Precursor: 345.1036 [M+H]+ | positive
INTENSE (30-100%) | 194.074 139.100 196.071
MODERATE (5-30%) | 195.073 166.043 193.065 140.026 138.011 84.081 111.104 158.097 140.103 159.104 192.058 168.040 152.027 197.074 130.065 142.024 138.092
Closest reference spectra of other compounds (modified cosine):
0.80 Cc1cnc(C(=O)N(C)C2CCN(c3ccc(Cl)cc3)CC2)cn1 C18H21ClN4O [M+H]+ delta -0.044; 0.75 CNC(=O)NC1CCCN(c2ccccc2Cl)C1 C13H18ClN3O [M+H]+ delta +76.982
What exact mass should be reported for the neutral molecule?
344.0961
Predicted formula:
C15H21ClN2O3S
Which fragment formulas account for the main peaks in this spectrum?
194.074 C11H13ClN+, 166.043 C9H9ClN+, 140.026 C7H7ClN+, 139.100 C8H13NO+, 138.011 C7H5ClN+
Are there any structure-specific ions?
84.081 = tetrahydropyridinium (piperidine type)
Proposed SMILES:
CC(C(=O)NC1CCCN(c2ccccc2Cl)C1)S(C)(=O)=O
What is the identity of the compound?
N-[1-(2-chlorophenyl)piperidin-3-yl]-2-methanesulfonylpropanamide
MS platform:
Bruker timsTOF Pro 2
Energy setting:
40 eV
CCS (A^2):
172.2
